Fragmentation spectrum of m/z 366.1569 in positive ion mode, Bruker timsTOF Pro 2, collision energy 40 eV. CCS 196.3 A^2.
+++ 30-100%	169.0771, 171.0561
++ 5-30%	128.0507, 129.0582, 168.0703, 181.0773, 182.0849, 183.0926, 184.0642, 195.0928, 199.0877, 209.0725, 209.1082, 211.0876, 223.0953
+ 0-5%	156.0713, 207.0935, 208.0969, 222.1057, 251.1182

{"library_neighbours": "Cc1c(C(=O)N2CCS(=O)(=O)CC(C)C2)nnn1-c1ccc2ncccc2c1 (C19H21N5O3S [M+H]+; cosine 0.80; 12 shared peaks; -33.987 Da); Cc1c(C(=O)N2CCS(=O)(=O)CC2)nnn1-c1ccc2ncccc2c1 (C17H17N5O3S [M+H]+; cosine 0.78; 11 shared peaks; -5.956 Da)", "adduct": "[M+H]+", "formula": "C19H19N5O3", "fragments": "129.0582 C9H7N+, 128.0507 C9H6N+", "name": "2-{N-cyclopropyl-1-[5-methyl-1-(quinolin-5-yl)-1H-1,2,3-triazol-4-yl]formamido}propanoic acid", "smiles": "Cc1c(C(=O)N(C2CC2)C(C)C(=O)O)nnn1-c1cccc2ncccc12"}
